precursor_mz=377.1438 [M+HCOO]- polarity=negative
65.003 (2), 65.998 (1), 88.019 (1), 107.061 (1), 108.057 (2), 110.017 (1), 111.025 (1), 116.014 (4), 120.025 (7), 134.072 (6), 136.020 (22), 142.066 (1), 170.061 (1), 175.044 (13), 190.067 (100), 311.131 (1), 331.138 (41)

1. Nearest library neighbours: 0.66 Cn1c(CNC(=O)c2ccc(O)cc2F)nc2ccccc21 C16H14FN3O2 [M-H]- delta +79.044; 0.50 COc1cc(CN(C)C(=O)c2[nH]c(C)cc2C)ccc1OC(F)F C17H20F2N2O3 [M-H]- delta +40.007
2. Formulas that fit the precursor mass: C12H24N6OS2 (+0.9 ppm), C17H18F2N4O (+2.2 ppm), C17H26F2S2 (+3.6 ppm); 24 CHNOPSFCl formulas within 5 ppm
3. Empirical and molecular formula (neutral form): C17H18F2N4O
4. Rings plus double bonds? 10
5. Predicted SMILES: Cc1ccc(N2CCCC(C(=O)Nc3ccc(F)cc3F)C2)nn1
6. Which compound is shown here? N-(2,4-difluorophenyl)-1-(6-methylpyridazin-3-yl)piperidine-3-carboxamide
7. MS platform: Orbitrap ID-X, MSn scans merged into one pseudo-MS2
8. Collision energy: NCE 15/20/40/60 merged
